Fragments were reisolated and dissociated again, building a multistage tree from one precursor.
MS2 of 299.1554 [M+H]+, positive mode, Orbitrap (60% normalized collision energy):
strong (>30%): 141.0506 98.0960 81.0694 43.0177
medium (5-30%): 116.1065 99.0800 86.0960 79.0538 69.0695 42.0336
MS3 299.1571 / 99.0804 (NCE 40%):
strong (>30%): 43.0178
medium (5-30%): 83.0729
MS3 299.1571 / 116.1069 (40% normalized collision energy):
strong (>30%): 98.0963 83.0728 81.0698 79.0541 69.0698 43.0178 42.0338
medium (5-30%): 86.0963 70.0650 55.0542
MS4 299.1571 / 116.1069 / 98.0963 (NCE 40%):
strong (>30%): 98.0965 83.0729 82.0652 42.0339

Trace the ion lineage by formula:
C15H21F2N2O2+, minus C9H10F2N2O gives C6H11O+
C15H21F2N2O2+, minus C9H7F2NO gives C6H14NO+, minus H2O gives C6H12N+
1. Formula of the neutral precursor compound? C15H20F2N2O2
2. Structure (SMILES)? CC1(C)OCCC1NC(=O)NCc1ccc(C(F)F)cc1
